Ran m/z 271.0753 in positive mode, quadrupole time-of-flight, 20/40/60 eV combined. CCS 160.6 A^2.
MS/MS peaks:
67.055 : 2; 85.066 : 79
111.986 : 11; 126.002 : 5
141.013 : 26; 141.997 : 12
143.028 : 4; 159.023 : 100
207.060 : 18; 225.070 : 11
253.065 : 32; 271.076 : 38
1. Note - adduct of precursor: [M+H]+
2. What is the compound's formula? C11H14N2O4S
3. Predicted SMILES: O=C(O)c1csc(CNC(=O)C2CCCCO2)n1
